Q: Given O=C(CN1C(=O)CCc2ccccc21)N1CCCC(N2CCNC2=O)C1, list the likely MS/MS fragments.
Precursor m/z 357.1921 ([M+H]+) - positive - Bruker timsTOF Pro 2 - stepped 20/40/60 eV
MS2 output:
Dominant: 170.1293 / 132.0813 / 160.0762. Intermediate: 188.0710 / 84.0812 / 117.0577. Minor: 115.0546 / 105.0703 / 130.0663.
CCS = 180.9
